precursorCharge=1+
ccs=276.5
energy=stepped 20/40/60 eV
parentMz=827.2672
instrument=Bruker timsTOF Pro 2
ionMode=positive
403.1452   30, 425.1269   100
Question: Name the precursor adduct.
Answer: [2M+Na]+
Question: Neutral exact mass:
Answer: 402.1380
Question: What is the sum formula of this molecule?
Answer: C24H19FN2O3
